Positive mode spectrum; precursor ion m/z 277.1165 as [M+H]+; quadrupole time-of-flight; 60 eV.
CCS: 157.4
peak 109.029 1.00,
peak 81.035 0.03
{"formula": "C12H15F3N2O2", "fragments": "109.029 C6H5O2+", "rdbe": "5", "smiles": "Cc1occc1C(=O)N1CCN(CC(F)(F)F)CC1", "name": "1-(2-methylfuran-3-carbonyl)-4-(2,2,2-trifluoroethyl)piperazine"}
